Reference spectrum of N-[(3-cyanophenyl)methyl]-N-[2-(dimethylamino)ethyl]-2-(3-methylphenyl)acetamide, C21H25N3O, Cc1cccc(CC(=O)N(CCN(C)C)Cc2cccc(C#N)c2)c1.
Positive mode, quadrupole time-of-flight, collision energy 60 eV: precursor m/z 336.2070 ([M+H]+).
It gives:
89.0394 | 311; 103.0550 | 27; 105.0709 | 103; 116.0501 | 1000; 165.0703 | 32; 178.0784 | 50; 190.0663 | 108; 192.0827 | 57; 203.0761 | 31; 204.0821 | 84; 205.0891 | 65; 220.1129 | 46
